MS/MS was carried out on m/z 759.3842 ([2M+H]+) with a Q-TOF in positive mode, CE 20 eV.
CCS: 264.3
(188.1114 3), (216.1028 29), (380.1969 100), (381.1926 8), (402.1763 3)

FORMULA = C22H25N3O3
FRAGMENTS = 380.1969 C22H26N3O3+, 216.1028 C13H14NO2+
NAME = N-[3-(N-methylacetamido)phenyl]-1-(2-phenylacetyl)pyrrolidine-2-carboxamide
SMILES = CC(=O)N(C)c1cccc(NC(=O)C2CCCN2C(=O)Cc2ccccc2)c1
